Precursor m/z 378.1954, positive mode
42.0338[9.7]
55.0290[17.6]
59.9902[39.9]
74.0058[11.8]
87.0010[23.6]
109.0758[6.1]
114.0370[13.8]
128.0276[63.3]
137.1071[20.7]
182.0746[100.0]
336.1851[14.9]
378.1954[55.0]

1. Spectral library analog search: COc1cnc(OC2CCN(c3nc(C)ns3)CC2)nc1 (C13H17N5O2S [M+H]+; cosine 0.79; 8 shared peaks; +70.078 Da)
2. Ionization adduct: [M+H]+
3. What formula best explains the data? C18H27N5O2S
4. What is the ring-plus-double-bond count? 8
5. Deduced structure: CC(=O)N1CCN(CC#CCOC2CCN(c3nc(C)ns3)CC2)CC1
6. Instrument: Orbitrap ID-X, MSn scans merged into one pseudo-MS2
7. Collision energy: NCE 20/40/45/60 merged
